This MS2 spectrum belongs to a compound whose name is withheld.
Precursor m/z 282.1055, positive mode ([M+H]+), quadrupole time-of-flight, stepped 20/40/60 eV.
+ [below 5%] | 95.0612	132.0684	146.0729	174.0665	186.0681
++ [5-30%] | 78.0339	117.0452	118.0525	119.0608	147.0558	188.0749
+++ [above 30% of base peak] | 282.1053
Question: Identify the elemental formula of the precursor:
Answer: C13H14F2N3O2+
Question: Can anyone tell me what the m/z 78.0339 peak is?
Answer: C5H4N+
Question: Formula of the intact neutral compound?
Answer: C13H13F2N3O2
Question: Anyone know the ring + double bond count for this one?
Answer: 8
Question: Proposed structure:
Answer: O=C(c1ccc2nccn2c1)N1CCOC(C(F)F)C1
